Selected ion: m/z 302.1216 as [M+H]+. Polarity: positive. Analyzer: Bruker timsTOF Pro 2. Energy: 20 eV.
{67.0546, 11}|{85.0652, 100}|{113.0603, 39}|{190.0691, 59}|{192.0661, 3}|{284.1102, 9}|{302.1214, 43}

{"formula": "C17H19NO2S", "smiles": "Cc1ccsc1-c1cccc(NC(=O)C2CCOCC2)c1"}
